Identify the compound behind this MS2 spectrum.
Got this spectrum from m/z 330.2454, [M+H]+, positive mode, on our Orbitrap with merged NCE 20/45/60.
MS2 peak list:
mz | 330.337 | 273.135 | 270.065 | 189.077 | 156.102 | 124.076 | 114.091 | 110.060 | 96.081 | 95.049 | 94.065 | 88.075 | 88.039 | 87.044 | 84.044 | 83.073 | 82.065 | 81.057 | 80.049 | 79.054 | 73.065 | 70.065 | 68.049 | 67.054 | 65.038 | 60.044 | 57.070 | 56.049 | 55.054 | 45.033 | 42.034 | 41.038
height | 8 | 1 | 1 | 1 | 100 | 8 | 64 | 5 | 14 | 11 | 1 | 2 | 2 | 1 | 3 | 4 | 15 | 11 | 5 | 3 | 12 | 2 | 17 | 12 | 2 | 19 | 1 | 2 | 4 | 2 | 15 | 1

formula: C17H35NO3Si
smiles: C(C)(C)[Si](OC(C=CC)CC(=O)N(C)OC)(C(C)C)C(C)C
